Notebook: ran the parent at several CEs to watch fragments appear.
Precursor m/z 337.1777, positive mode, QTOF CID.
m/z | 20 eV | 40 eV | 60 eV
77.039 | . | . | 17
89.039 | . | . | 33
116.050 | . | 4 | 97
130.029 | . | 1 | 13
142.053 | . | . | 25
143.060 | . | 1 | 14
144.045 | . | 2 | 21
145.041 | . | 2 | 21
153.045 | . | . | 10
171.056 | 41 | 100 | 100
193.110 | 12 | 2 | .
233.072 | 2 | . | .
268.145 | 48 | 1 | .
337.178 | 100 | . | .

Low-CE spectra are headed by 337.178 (C18H21N6O+); high-CE spectra are headed by 171.056 (C10H7N2O+).
{"adduct": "[M+H]+", "fragments": "268.145 C16H18N3O+; 193.110 C9H13N4O+; 171.056 C10H7N2O+; 145.041 C8H5N2O+; 143.060 C9H7N2+; 142.053 C9H6N2+; 77.039 C6H5+", "formula": "C18H20N6O", "smiles": "c1cccc(-n2nccc2C(=O)N2CCCC(Cn3cncn3)C2)c1"}
